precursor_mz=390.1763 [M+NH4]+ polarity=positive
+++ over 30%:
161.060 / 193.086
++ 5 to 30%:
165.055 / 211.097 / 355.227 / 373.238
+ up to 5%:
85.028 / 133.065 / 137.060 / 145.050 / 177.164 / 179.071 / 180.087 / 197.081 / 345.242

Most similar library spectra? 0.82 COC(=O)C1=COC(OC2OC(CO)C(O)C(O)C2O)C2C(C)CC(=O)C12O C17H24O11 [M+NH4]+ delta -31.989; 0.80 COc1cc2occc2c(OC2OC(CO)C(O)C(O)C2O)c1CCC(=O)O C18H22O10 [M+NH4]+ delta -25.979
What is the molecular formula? C17H24O9
Class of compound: Carbohydrates and carbohydrate conjugates
Identify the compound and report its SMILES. C(O)C=Cc1cc(OC)c(OC2OC(CO)C(O)C(O)C2O)c(OC)c1
What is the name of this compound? Syringin
Detected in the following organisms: Eleutherococcus senticosus, Viscum album, Magnolia obovata, Magnolia sieboldii and 78 more
Which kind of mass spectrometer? Orbitrap ID-X
CE: NCE 20
